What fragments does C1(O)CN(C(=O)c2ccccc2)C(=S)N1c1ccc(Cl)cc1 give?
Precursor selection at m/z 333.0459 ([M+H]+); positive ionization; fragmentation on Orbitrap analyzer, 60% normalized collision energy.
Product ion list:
105.0332 999 C7H5O+
95.0488 347
77.0383 82 C6H5+
53.0384 36
